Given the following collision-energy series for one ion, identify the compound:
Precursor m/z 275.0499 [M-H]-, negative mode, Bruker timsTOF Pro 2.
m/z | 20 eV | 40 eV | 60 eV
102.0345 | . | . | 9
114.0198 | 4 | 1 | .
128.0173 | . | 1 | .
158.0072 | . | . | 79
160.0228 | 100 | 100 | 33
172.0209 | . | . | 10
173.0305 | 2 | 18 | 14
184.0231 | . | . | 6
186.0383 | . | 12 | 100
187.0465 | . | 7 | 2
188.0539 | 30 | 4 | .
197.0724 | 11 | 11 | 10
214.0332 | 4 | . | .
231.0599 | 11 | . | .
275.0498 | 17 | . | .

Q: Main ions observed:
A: 231.0599 C12H11N2OS-, 160.0228 C9H6NS-, 158.0072 C9H4NS-
Q: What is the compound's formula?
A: C13H12N2O3S
Q: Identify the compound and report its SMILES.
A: CC(NC(=O)c1ccc(-c2cccnc2)s1)C(=O)O
Q: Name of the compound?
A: (2R)-2-{[5-(pyridin-3-yl)thiophen-2-yl]formamido}propanoic acid
